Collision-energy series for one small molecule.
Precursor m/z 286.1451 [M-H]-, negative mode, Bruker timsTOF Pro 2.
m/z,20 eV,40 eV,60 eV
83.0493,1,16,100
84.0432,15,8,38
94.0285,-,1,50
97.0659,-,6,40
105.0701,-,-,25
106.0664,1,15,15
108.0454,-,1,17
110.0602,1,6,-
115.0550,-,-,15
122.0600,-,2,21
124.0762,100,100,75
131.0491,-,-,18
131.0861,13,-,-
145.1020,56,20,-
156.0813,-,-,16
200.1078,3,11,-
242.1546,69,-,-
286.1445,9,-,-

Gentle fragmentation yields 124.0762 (C7H10NO-) as the main ion, while stronger fragmentation makes 83.0493 (C5H7O-) the main ion.
For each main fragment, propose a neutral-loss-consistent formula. 242.1546 C16H20NO-, 200.1078 C13H14NO-, 156.0813 C11H10N-, 145.1020 C11H13-, 131.0861 C10H11-, 131.0491 C9H7O-, 124.0762 C7H10NO-, 122.0600 C7H8NO-. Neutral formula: C17H21NO3. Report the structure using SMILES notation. Cc1ccccc1C1CC(C)N(C(=O)C2(C(=O)O)CC2)C1. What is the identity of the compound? 1-[2-methyl-4-(2-methylphenyl)pyrrolidine-1-carbonyl]cyclopropane-1-carboxylic acid.
